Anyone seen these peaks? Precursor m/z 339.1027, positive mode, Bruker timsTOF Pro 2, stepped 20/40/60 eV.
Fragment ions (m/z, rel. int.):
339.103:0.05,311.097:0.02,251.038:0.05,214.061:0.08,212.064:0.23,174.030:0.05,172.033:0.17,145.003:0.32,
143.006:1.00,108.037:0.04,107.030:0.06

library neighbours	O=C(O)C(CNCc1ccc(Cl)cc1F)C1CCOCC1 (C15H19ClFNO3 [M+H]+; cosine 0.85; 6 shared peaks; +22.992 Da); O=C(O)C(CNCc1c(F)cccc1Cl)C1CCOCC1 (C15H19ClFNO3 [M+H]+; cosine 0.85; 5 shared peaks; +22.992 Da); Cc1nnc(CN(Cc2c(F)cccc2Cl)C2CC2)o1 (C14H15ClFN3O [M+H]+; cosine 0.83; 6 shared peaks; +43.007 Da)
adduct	[M+H]+
formula	C15H16ClFN4O2
fragments	212.064 C11H12ClFN+, 172.033 C8H8ClFN+, 143.006 C7H5ClF+, 108.037 C7H5F+, 107.030 C7H4F+
groups	ester; methoxy; tertiary amine; benzene ring; pyrrolidine; aryl fluoride; aryl chloride
smiles	COC(=O)c1cn(C2CCN(Cc3cc(F)ccc3Cl)C2)nn1
name	methyl 1-{1-[(2-chloro-5-fluorophenyl)methyl]pyrrolidin-3-yl}-1H-1,2,3-triazole-4-carboxylate
